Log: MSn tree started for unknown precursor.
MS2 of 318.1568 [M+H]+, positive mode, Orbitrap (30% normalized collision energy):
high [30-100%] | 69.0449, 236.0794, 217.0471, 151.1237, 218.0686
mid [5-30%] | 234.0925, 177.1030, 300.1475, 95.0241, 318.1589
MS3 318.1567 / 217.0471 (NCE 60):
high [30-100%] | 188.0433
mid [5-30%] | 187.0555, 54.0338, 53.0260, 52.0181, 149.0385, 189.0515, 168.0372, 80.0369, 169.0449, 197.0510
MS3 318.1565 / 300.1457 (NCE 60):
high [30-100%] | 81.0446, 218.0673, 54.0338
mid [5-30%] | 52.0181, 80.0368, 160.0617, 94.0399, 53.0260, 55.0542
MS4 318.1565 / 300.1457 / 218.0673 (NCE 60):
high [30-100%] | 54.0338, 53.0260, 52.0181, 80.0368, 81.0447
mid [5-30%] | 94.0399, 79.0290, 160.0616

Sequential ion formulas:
C15H20N5O3+, minus H2O gives C15H18N5O2+, minus C6H10 gives C9H8N5O2+
Which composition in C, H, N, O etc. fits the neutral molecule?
C15H19N5O3
Which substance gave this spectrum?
2-[3-(1-cyclohexyl-1H-pyrazole-4-amido)-1H-pyrazol-1-yl]acetic acid
SMILES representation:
O=C(O)Cn1ccc(NC(=O)c2cnn(C3CCCCC3)c2)n1
